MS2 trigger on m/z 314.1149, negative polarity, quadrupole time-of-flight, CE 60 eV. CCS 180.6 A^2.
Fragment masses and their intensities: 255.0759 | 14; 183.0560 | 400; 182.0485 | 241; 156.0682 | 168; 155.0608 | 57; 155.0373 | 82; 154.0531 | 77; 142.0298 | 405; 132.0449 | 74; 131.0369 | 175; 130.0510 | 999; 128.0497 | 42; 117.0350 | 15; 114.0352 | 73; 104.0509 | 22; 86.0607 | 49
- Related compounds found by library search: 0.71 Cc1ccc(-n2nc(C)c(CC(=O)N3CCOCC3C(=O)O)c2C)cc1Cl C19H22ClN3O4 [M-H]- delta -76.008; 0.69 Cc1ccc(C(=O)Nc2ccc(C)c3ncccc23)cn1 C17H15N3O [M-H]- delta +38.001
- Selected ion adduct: [M-H]-
- What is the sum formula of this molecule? C16H17N3O4
- Major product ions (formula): 183.0560 C11H7N2O-; 182.0485 C11H6N2O-; 156.0682 C7H10NO3-; 155.0373 C10H5NO-; 142.0298 C9H4NO-; 132.0449 C8H6NO-; 130.0510 C5H8NO3-; 114.0352 C8H4N-
- Annotated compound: 4-{2-[4-(1H-pyrazol-1-yl)phenyl]acetyl}morpholine-3-carboxylic acid
- Can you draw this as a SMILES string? O=C(O)C1COCCN1C(=O)Cc1ccc(-n2cccn2)cc1
